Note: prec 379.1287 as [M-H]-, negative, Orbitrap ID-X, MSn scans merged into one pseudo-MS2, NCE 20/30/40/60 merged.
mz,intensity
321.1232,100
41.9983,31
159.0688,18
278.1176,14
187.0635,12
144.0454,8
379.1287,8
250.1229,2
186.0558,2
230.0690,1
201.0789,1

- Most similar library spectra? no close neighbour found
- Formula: C21H20N2O5
- Molecular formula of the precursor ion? C21H19N2O5-
- Which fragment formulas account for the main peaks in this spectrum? 321.1232 C19H17N2O3-; 278.1176 C18H16NO2-; 41.9983 CNO-
- Anything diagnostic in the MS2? 41.9983 = cyanate
- What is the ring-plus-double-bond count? 13
- Enter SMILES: CCc1c(C(=O)C(N)=O)c2c(OCC(=O)O)cccc2n1Cc1ccccc1
- Which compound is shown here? Varespladib
